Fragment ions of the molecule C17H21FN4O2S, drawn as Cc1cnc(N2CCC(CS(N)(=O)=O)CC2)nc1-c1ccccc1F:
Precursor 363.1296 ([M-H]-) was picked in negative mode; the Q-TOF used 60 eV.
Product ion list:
{61.9712, 4} NOS-
{63.9625, 7} O2S-
{78.9737, 100} HNO2S-
{79.9821, 54} H2NO2S-
